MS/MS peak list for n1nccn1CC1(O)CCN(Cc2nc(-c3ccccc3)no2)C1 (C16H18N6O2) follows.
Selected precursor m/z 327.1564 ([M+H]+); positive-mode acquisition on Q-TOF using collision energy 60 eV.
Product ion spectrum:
96.082 (100, C6H10N+), 112.077 (23, C6H10NO+), 98.061 (13, C5H8NO+), 82.066 (11, C5H8N+), 84.046 (9, C4H6NO+), 95.074 (7, C6H9N+), 94.066 (6, C6H8N+), 80.051 (2, C5H6N+), 106.066 (2), 163.098 (2, C8H11N4+)
